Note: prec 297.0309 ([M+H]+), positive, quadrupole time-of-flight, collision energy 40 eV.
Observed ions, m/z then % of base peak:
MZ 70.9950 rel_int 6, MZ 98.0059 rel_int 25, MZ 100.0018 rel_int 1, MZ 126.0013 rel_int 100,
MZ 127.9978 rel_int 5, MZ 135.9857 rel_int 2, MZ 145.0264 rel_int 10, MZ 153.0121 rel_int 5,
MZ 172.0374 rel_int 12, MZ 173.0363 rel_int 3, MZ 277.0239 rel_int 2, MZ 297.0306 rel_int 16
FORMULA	C13H7F3N2OS
SMILES	FC(F)(F)c1cccc(Oc2ncnc3ccsc23)c1
